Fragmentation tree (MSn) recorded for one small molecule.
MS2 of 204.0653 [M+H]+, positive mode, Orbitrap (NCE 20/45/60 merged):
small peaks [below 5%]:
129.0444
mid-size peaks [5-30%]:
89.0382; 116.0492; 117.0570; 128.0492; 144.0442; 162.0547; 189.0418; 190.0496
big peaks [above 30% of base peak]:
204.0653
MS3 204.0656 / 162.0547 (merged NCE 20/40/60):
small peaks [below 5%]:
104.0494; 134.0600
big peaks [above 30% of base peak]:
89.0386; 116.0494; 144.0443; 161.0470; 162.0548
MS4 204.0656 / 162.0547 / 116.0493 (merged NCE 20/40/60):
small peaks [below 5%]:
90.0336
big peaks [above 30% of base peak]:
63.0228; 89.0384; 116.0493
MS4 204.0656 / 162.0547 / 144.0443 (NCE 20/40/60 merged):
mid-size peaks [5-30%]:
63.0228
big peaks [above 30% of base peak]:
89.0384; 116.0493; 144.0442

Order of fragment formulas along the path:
C11H10NO3+, minus C2H2O gives C9H8NO2+, minus CH2O2 gives C8H6N+
C11H10NO3+, minus C2H2O gives C9H8NO2+, minus H2O gives C9H6NO+
Formula: C11H9NO3
How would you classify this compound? Quinolines and derivatives
Translate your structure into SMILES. COc1cc(C(=O)O)c2ccccc2n1
